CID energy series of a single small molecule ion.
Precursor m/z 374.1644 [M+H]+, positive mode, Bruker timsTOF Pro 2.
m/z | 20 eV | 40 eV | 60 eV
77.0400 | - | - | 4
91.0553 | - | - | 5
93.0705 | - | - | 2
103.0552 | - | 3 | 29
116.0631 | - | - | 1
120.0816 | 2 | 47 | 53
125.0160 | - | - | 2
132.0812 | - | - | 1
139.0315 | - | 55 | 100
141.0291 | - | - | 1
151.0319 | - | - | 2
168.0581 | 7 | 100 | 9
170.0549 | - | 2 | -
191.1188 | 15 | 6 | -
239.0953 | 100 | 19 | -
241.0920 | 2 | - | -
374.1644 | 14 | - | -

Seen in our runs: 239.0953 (C12H16ClN2O+) tops the low-energy scan, 139.0315 (C8H8Cl+) tops the high-energy scan.
Question: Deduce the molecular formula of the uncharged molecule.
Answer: C20H24ClN3O2
Question: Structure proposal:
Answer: Cc1ccc(NC(=O)CN(C)CC(=O)NCCc2ccc(Cl)cc2)cc1
